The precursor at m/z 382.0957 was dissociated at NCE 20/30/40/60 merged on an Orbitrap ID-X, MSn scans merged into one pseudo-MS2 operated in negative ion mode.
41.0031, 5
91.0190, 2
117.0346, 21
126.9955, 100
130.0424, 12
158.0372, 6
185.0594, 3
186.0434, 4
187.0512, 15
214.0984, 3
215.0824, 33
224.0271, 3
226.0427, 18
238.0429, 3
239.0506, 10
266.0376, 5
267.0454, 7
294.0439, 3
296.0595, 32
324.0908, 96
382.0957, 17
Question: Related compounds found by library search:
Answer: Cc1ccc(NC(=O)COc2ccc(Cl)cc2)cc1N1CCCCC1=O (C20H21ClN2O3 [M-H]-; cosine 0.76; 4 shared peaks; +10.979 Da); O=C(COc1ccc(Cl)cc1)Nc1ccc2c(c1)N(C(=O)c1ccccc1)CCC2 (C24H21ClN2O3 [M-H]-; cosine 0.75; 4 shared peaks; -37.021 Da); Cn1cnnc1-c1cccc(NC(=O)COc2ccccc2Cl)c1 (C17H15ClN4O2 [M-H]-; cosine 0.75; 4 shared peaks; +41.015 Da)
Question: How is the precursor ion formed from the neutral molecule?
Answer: [M-H]-
Question: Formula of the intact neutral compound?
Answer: C20H18ClN3O3
Question: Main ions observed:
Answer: 324.0908 C18H15ClN3O-; 158.0372 C7H9ClNO-; 126.9955 C6H4ClO-; 117.0346 C8H5O-; 41.0031 C2HO-
Question: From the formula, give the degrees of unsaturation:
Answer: 13
Question: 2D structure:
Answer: CCOc1ccc(-c2cccc(NC(=O)COc3ccc(Cl)cc3)c2)nn1
